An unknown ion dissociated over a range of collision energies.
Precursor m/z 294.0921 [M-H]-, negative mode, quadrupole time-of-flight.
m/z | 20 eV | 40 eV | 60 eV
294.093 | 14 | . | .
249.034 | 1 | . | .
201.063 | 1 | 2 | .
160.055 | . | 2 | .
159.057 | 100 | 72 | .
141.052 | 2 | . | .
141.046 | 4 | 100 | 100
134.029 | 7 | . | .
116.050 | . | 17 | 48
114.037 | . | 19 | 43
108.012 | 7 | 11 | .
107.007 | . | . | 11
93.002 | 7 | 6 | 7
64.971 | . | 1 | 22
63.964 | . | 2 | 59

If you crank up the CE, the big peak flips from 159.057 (C9H7N2O-) to 141.046 (C9H5N2-).
- Note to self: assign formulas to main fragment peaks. 159.057 C9H7N2O-; 141.046 C9H5N2-; 116.050 C8H6N-; 108.012 C2H6NO2S-; 64.971 HO2S-; 63.964 O2S-
- State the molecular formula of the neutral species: C13H17N3O3S
- Proposed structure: CCNS(=O)(=O)CCNC(=O)c1cccc2cc[nH]c12
